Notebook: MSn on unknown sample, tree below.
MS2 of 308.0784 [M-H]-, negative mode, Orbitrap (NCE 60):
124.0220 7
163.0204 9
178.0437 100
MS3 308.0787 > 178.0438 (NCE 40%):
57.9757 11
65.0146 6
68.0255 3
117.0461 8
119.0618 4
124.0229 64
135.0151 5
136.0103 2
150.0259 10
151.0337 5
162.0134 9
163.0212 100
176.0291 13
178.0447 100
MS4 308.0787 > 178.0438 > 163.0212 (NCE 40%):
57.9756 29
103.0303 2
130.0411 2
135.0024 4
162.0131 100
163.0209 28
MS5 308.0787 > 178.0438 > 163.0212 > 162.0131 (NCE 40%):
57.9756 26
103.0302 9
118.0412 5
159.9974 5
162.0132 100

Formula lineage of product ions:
C13H12F2N5S- -(C5H4F2N2)-> C8H8N3S- -(CH3)-> C7H5N3S- -(H)-> C7H4N3S-
formula	C13H13F2N5S
smiles	c1cnc(CNc2ncnc3sc(C)c(C)c23)n1C(F)F
